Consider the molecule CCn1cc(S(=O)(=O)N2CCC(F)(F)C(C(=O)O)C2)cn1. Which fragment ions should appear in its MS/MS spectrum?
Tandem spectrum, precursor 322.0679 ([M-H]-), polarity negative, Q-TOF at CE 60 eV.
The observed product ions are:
95.0615 999 C5H7N2-
159.0235 201 C5H7N2O2S-
77.9657 58 NO2S-
129.9844 22 C3H2N2O2S-
80.0375 21
Ion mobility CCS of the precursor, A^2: 160.0
